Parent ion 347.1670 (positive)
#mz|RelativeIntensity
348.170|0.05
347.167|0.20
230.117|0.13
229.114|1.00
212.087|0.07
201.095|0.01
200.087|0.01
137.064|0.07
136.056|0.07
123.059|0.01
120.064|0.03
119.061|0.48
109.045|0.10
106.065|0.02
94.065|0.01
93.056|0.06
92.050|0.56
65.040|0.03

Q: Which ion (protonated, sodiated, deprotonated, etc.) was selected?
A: [M+H]+
Q: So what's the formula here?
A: C21H19FN4
Q: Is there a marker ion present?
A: 109.045 = fluorobenzyl
Q: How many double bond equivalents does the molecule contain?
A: 14
Q: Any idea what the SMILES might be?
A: Fc1ccc(C(Cn2cnc3ccccc32)NCc2ccncc2)cc1
Q: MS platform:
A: Bruker timsTOF Pro 2
Q: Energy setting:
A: stepped 20/40/60 eV
Q: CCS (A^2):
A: 179.9
